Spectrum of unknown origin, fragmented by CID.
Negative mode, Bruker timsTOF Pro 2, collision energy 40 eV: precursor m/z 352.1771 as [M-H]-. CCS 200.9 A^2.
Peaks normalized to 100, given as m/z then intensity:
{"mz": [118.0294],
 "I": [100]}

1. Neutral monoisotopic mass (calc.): 353.1852
2. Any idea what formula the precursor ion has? C19H22N5O2-
3. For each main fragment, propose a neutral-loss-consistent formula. 118.0294 C7H4NO-
4. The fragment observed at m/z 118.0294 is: C7H4NO-
5. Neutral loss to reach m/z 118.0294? C12H18N4O
6. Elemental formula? C19H23N5O2
7. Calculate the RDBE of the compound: 11
8. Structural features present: methoxy, tertiary amine, nitrile, benzene ring, pyrrolidine
9. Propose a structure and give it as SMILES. COC1CC(c2nc(C3CC3)n[nH]2)N(CCOc2cccc(C#N)c2)C1
